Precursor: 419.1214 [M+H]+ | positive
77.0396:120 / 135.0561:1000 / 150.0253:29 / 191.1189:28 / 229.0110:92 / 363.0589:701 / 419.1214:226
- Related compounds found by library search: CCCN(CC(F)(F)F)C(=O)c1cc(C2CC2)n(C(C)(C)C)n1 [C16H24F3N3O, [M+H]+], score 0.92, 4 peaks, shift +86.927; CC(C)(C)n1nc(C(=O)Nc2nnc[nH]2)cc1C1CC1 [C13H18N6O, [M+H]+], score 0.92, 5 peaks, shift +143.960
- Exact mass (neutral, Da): 418.1133
- Which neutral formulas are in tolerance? C19H22N4O3S2 (+1.9 ppm), C16H26ClF3N2OS2 (+3.4 ppm), C16H24ClN4O5P (-7.6 ppm), C22H16ClFN6 (+7.7 ppm), C12H21ClF2N6O6 (-9.1 ppm); 231 CHNOPSFCl formulas within 10 ppm
- Assigned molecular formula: C19H22N4O3S2
- Key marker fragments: 77.0396 = phenyl
- Putative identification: 1-tert-butyl-5-cyclopropyl-N-(6-methanesulfonyl-1,3-benzothiazol-2-yl)-1H-pyrazole-3-carboxamide
- Best-matching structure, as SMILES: CC(C)(C)n1nc(C(=O)Nc2nc3ccc(S(C)(=O)=O)cc3s2)cc1C1CC1
- Instrument: Bruker timsTOF Pro 2
- Collision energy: stepped 20/40/60 eV
- CCS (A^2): 209.7
